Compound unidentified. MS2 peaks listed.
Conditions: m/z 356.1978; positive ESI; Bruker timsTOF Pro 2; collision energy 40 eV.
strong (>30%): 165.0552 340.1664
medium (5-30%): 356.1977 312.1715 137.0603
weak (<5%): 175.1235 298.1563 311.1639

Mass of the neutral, [M+H]+ basis: 356.1978 - 1.0073 = 355.1905 Da
Within 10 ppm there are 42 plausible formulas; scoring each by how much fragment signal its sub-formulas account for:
C17H26FN3O4 -0.6 ppm, 100%
C13H25N9OS +0.7 ppm, 100%
C20H25N3O3 +2.6 ppm, 100%
Tied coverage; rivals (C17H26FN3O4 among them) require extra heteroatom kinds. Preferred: C20H25N3O3, +2.6 ppm, RDBE 10.
Annotated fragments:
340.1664 C19H22N3O3+, loss of CH4
312.1715 C18H22N3O2+, loss of C2H4O
175.1235 C11H15N2+, loss of C9H11NO3
165.0552 C9H9O3+, loss of C11H17N3
137.0603 C8H9O2+, loss of C12H17N3O
Fragment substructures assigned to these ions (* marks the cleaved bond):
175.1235 *CC1CCN(c2ccncc2)CC1
165.0552 *C(=O)c1ccc(OC)c(OC)c1
137.0603 *c1ccc(OC)c(OC)c1
Output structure COc1ccc(C(=O)NCC2CCN(c3ccncc3)CC2)cc1OC, formula C20H25N3O3.
